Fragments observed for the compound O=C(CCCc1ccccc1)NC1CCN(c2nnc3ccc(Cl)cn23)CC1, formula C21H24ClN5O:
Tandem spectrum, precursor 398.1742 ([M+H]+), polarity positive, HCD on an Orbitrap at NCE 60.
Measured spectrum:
84.0804;0.20 = C5H10N+
91.0539;0.32 = C7H7+
127.0055;0.17
169.0275;0.15 = C6H6ClN4+
181.0276;1.00 = C7H6ClN4+
207.0432;0.17 = C9H8ClN4+
235.0751;0.21 = C11H12ClN4+
252.1015;0.20 = C11H15ClN5+
